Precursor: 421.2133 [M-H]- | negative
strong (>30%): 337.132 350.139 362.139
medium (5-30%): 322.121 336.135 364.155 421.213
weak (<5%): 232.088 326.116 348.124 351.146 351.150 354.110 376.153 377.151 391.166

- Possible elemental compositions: C25H30N2O4 (0.0 ppm), C16H32FN6O4P (-0.2 ppm), C26H26N6 (-3.1 ppm), C18H32F6N2S (+3.6 ppm); 50 CHNOPSFCl formulas within 5 ppm
- State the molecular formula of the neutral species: C26H26N6
- Label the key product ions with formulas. 362.139 C23H16N5-; 350.139 C22H16N5-; 337.132 C21H15N5-
- Functional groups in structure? tertiary amine, aniline nitrogen, benzene ring, piperazine, imidazole
- SMILES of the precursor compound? Cc1ccc(-c2nc3ccc(-c4nc5ccc(N6CCN(C)CC6)cc5[nH]4)cc3[nH]2)cc1
- Which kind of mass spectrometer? Orbitrap ID-X
- CE: NCE 60%
